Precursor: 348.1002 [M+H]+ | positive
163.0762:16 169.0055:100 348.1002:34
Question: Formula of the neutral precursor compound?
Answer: C18H18ClNO4
Question: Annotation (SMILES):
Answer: COc1ccc(Cl)cc1C(=O)NCCc1ccc2c(c1)OCCO2
Question: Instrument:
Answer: Bruker timsTOF Pro 2
Question: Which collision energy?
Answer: 20 eV
Question: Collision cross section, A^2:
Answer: 176.0
